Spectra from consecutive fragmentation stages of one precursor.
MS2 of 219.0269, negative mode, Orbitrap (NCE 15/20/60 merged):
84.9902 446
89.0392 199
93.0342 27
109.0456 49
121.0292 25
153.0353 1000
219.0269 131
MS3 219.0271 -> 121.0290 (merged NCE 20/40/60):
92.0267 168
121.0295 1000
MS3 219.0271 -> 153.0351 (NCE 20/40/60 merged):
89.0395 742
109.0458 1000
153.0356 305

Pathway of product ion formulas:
C9H6F3O3- -(C2HF3O)-> C7H5O2-
C9H6F3O3- -(CF2O)-> C8H6FO2-
Adduct: [M-H]-
Formula: C9H7F3O3
Name: 4-[(TRIFLUOROMETHOXY)METHYL]BENZOIC ACID
Smiles: O=C(O)c1ccc(COC(F)(F)F)cc1
